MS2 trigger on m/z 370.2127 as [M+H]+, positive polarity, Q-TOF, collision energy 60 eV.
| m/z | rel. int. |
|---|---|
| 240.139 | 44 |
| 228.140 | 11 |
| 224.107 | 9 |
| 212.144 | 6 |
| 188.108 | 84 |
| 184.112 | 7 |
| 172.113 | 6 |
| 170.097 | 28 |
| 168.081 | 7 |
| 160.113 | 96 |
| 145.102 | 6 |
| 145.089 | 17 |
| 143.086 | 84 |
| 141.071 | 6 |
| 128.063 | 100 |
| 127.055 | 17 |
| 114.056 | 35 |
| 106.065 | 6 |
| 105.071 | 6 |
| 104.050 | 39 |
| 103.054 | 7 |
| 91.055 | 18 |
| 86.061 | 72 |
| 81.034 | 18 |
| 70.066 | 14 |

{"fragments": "188.108 C12H14NO+, 160.113 C11H14N+, 86.061 C4H8NO+", "diagnostic_ions": "70.066 = pyrrolinium (proline/pyrrolidine immonium)", "formula": "C21H27N3O3", "groups": "amide; benzene ring; pyrrolidine", "smiles": "CC(=O)N(C)CC(=O)N1CCCC1c1nc(-c2ccccc2)c(C(C)C)o1"}
